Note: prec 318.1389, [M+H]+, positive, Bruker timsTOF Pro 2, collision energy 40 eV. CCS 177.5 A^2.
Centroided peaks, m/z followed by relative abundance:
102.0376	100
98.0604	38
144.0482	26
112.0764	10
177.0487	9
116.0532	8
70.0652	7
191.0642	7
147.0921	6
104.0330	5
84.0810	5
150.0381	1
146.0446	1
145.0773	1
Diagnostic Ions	70.0652 = pyrrolinium (proline/pyrrolidine immonium)
Formula	C15H19N5OS
Groups	amide; thioether; benzene ring; pyrrolidine
Smiles	Cc1ccc(-n2nnnc2SCC(=O)N2CCCC2)cc1C
